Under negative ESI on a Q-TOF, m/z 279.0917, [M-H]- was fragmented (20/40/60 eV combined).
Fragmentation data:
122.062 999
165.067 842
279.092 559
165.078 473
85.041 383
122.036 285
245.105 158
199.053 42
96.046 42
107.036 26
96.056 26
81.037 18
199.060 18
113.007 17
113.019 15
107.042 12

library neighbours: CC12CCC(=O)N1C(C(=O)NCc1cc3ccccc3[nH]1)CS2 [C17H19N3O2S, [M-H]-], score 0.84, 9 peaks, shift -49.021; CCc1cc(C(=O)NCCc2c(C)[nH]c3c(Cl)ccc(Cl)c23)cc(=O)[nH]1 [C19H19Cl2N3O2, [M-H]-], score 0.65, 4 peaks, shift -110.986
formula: C12H16N4O2S
neutral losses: H2S (hydrogen sulfide) to 245.105
groups: amide, lactam, thioether, pyrazole
smiles: CC12CCC(=O)N1C(C(=O)NCc1cc[nH]n1)CS2
